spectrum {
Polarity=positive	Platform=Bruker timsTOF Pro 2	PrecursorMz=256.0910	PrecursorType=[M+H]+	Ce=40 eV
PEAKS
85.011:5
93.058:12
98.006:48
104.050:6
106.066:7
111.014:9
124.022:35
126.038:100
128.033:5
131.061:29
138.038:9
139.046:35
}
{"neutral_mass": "255.0830", "precursor_ion": "C14H14N3S+", "formula": "C14H13N3S", "rdbe": "10", "groups": "aniline nitrogen; nitrile; benzene ring; thiazole", "smiles": "C(#N)c1ccc(NCc2cnc(C3CC3)s2)cc1"}
